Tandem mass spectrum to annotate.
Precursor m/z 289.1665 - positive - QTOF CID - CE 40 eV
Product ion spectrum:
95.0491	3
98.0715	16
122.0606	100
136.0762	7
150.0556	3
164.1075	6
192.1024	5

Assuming [M+H]+, subtracting the adduct gives 289.1665 - 1.0073 = 288.1592 Da for the neutral.
10 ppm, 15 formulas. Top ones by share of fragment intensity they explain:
C8H20N10S -0.3 ppm, 100%
C12H21FN4O3 -1.9 ppm, 96%
C15H20N4O2 +2.1 ppm, 100%
C10H21ClN8 +5.0 ppm, 100%
C8H17FN10O +7.4 ppm, 100%
Peak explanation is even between C15H20N4O2 and C8H20N10S. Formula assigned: C15H20N4O2 (+2.1 ppm, RDBE 8).
Product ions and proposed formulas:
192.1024 C11H14NO2+, loss of C4H7N3
164.1075 C10H14NO+, loss of C5H7N3O
150.0556 C8H8NO2+, loss of C7H13N3
136.0762 C8H10NO+, loss of C7H11N3O
122.0606 C7H8NO+, loss of C8H13N3O
98.0715 C4H8N3+, loss of C11H13NO2
Candidate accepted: COc1ccc(NC(=O)C(C)Cn2nc(C)nc2C)cc1, C15H20N4O2.
